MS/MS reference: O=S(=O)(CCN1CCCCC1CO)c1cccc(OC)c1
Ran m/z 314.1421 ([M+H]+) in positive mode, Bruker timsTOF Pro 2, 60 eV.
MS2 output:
**Tall (>30%)** 84.081 [C5H10N+] / 128.107 [C7H14NO+] / 81.070 [C6H9+]
**Medium (5-30%)** 79.054 [C6H7+] / 77.039 [C6H5+] / 110.097 [C7H12N+] / 82.066 [C5H8N+] / 98.097 [C6H12N+] / 96.080 [C6H10N+] / 108.057 [C7H8O+] / 68.049 [C4H6N+] / 92.026 [C6H4O+] / 97.089 [C6H11N+] / 86.060 [C4H8NO+]
